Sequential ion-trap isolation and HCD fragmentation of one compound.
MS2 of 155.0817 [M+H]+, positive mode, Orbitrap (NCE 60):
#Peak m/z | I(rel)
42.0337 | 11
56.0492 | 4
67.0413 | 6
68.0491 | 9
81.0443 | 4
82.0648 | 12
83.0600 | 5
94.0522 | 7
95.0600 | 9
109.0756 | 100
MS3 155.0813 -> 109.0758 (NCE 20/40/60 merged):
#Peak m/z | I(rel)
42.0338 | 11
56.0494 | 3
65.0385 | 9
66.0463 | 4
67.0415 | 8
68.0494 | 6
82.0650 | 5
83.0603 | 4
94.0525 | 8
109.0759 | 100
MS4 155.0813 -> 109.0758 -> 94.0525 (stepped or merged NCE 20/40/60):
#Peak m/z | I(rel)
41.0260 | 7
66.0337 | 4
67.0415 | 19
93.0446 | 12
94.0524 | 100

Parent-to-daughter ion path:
C7H11N2O2+ -(CH2O2)-> C6H9N2+ -(CH3)-> C5H6N2+
1. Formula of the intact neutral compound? C7H10N2O2
2. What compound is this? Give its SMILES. c1cc(C(C)C(=O)O)n(C)n1
